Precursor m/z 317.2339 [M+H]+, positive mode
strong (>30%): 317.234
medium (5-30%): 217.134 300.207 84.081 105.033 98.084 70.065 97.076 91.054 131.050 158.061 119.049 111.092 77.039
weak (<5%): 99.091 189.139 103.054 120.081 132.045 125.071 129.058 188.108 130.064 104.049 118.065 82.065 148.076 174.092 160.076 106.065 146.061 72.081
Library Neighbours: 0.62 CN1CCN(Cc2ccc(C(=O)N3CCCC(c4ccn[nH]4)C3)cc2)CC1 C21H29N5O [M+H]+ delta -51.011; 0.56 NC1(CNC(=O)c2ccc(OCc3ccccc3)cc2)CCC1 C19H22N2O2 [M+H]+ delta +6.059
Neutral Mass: 316.2263
Formula: C18H28N4O
Fragments: 300.207 C18H26N3O+; 217.134 C13H17N2O+; 105.033 C7H5O+; 98.084 C5H10N2+; 84.081 C5H10N+
Smiles: CN1CCN(Cc2ccc(C(=O)N3CCCC3CN)cc2)CC1
Instrument: Bruker timsTOF Pro 2
Collision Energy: stepped 20/40/60 eV
Ccs: 191.8
